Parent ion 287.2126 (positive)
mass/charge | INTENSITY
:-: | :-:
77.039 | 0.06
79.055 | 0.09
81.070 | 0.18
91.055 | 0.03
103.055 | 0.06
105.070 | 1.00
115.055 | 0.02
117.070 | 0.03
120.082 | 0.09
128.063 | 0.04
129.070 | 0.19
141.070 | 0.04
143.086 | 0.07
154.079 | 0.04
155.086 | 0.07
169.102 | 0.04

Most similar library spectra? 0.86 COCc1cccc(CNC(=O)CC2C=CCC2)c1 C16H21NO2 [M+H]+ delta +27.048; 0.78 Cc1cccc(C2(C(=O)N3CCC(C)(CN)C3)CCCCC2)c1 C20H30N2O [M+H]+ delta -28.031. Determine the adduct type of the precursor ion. [M+H]+. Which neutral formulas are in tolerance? C15H27FN2O2 (-1.2 ppm), C18H26N2O (+2.8 ppm), C13H26F4N2 (+7.4 ppm); 8 CHNOPSFCl formulas within 10 ppm. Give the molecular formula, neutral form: C18H26N2O. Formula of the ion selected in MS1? C18H27N2O+. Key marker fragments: 91.055 = benzyl/tropylium, 77.039 = phenyl. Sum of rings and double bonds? 7. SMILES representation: CCN(C)Cc1cccc(CNC(=O)CC2C=CCC2)c1. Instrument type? Bruker timsTOF Pro 2. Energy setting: 40 eV. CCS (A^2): 168.4.
